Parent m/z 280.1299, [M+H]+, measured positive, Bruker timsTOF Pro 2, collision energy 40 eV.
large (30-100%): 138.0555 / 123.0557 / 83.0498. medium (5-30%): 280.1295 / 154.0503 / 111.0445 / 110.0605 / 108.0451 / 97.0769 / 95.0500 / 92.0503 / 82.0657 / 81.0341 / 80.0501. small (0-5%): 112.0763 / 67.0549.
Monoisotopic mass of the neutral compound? 279.1219
Best-matching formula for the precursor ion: C13H18N3O4+
What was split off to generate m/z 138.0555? C6H10N2O2
Which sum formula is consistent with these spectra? C13H17N3O4
What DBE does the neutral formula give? 7
Best-matching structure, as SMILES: Cc1cnn(C)c1C(=O)N1CC2COCC2(C(=O)O)C1
